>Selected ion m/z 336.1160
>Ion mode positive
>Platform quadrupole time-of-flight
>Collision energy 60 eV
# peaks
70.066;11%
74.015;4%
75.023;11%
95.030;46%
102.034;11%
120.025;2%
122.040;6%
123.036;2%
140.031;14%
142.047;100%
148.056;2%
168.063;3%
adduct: [M+H]+
neutral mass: 335.1081
formula: C16H15F2N3O3
smiles: O=C1C(N2C(=O)C3CCCN3C2=O)CCN1c1c(F)cccc1F
